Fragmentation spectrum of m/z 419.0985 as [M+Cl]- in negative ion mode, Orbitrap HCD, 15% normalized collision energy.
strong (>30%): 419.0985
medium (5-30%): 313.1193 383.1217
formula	C18H19F3N2O4
precursor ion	C18H19ClF3N2O4-
smiles	O=C(NCC(O)(c1ccccc1)C(F)(F)F)c1coc(C2CCOCC2)n1
